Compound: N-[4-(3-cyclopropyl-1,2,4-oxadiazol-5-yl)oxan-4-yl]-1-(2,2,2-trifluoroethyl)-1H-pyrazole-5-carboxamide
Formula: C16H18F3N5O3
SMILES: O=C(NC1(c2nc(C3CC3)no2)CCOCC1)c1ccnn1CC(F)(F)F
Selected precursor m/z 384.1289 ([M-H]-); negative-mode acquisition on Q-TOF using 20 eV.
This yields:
<peak mz="124.0072" i="9"/>
<peak mz="132.0203" i="7"/>
<peak mz="151.0184" i="13"/>
<peak mz="152.0262" i="41"/> C6H3FN3O-
<peak mz="184.0513" i="5"/>
<peak mz="223.0986" i="4"/>
<peak mz="234.0683" i="2"/> C11H9FN3O2-
<peak mz="250.1087" i="6"/>
<peak mz="253.1088" i="14"/>
<peak mz="261.0793" i="46"/>
<peak mz="277.0741" i="8"/>
<peak mz="280.1192" i="7"/> C15H14N5O-
<peak mz="300.1269" i="3"/> C15H15FN5O-
<peak mz="344.1166" i="100"/> C16H15FN5O3-
<peak mz="364.1222" i="29"/> C16H16F2N5O3-
<peak mz="384.1284" i="18"/> C16H17F3N5O3-
